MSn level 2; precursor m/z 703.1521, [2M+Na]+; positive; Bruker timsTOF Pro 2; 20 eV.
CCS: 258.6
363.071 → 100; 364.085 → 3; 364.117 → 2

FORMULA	C16H12N4O5
